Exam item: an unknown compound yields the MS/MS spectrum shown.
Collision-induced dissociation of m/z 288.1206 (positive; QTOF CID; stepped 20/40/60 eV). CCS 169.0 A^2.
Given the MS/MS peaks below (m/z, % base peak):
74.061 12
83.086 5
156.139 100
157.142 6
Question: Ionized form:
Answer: [M+H]+
Question: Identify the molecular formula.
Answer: C12H21N3OS2
Question: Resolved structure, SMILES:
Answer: CSc1nnc(CN(CCO)C2CCCCC2)s1
